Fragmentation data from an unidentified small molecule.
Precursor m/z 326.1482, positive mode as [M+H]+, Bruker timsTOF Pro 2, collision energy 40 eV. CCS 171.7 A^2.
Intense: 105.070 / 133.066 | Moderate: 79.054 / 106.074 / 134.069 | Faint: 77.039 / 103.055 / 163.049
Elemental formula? C16H18F3N3O
SMILES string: Cc1cccc(C(=O)N(C)Cc2nccn2CC(F)(F)F)c1C
